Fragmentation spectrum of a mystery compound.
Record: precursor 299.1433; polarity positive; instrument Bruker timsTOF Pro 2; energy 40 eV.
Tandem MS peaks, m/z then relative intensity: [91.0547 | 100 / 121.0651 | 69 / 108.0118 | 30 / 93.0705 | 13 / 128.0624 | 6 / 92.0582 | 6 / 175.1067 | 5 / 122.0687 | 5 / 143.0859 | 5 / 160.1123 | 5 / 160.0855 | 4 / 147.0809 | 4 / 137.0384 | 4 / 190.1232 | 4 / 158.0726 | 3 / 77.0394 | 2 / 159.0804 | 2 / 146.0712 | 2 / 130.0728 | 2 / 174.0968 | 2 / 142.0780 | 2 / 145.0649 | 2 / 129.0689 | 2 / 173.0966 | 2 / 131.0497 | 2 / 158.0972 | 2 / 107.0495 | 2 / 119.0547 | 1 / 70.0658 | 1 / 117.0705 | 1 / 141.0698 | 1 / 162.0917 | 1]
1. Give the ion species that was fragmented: [M+H]+
2. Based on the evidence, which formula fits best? C14H22N2O3S
3. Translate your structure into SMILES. COc1ccccc1CC1CCCN1S(=O)(=O)N(C)C
